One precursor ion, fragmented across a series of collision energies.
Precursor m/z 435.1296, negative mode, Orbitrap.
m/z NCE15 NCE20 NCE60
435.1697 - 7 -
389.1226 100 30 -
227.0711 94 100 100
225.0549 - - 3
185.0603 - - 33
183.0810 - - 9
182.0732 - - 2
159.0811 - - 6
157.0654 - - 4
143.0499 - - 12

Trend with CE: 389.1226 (C20H21O8-) dominant early, 227.0711 (C14H11O3-) dominant late.
ADDUCT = [M+HCOO]-
FORMULA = C20H22O8
CLASS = Phenylpropanoids and polyketides > Stilbenes > Stilbene glycosides
NP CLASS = Shikimates and Phenylpropanoids / Stilbenoids
SMILES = c1cc(C=Cc2cc(O)cc(OC3OC(CO)C(O)C(O)C3O)c2)ccc1O
NAME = Resveratrol 3-Glucoside
REPORTED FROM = Vitis vinifera, Picea sitchensis and others
